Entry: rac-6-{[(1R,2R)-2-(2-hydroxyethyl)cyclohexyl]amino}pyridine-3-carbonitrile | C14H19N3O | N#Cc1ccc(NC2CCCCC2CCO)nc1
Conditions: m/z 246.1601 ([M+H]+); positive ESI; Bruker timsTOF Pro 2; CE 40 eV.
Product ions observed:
Minor: [93.045]
Moderate: [65.039 79.054 103.029 107.086]
Major: [67.055 81.070 109.101 120.056]
